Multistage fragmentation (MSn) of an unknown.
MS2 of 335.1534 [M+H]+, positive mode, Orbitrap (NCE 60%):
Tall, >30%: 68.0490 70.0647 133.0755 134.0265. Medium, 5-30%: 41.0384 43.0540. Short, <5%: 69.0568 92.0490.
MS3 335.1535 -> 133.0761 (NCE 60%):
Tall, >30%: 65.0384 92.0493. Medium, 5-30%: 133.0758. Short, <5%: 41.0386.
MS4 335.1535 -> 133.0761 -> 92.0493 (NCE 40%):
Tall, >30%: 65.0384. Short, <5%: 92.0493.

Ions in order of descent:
C16H23N4O2S+ -(C8H14N2O2S)-> C8H9N2+ -(C2H3N)-> C6H6N+
Formula: C16H22N4O2S
Smiles: Cc1nc2ccccc2n1C1CCN(S(=O)(=O)N2CCCC2)C1
